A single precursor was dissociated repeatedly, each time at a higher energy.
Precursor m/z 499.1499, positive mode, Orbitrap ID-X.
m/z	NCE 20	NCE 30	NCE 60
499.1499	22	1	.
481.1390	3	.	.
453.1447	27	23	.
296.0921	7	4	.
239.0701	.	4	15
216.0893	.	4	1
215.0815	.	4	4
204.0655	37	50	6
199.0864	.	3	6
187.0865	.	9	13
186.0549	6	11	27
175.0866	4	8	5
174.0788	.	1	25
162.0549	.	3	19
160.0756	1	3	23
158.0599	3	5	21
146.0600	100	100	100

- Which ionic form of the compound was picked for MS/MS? [M+H]+
- Top-ranked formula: C28H22N2O7
- Structure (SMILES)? O=C(COc1ccc2c(-c3ccccc3)cc(=O)oc2c1)NC(Cc1c[nH]c2ccc(O)cc12)C(=O)O
- Proper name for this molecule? EiM07-29406
